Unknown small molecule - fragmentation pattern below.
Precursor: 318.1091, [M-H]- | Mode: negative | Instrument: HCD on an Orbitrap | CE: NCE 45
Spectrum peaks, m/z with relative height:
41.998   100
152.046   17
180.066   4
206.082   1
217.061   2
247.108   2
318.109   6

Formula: C15H17N3O5
Smiles: COc1cc(OC)cc(C(=O)N2CCC3(C2)NC(=O)NC3=O)c1
